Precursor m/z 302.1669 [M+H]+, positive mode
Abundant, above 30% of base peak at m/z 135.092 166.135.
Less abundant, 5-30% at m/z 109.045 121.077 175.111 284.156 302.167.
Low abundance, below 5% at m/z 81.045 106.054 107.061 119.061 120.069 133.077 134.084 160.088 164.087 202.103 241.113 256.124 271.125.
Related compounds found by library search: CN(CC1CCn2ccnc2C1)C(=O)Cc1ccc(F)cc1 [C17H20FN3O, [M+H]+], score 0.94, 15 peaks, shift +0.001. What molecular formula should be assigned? C17H20FN3O. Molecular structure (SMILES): CN(CC1CCn2ccnc2C1)C(=O)Cc1cccc(F)c1. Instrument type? Bruker timsTOF Pro 2. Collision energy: 40 eV. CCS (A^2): 162.4.
